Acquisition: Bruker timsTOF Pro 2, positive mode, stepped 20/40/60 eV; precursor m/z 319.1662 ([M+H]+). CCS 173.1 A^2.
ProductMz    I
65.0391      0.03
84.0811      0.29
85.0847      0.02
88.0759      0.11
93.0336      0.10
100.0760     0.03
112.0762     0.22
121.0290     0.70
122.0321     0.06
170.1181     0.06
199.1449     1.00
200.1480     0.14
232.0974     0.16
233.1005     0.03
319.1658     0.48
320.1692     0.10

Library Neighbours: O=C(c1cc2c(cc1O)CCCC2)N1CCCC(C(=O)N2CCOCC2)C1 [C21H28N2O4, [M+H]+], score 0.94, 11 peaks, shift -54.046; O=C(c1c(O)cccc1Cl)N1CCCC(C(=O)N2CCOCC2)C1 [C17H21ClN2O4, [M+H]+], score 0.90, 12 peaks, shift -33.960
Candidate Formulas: C10H22N8O2S (+0.9 ppm), C17H22N2O4 (+3.0 ppm), C15H19FN6O (-4.8 ppm), C13H26F3O3P (+5.5 ppm), C16H25F2O2P (+9.1 ppm); 35 CHNOPSFCl formulas within 10 ppm
Formula: C17H22N2O4
Precursor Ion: C17H23N2O4+
Fragments: 232.0974 C13H14NO3+, 199.1449 C10H19N2O2+, 121.0290 C7H5O2+, 112.0762 C6H10NO+, 84.0811 C5H10N+
Diagnostic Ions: 100.0760 = methylene-morpholinium; 84.0811 = tetrahydropyridinium (piperidine type)
Smiles: O=C(c1ccccc1O)N1CCCC(C(=O)N2CCOCC2)C1
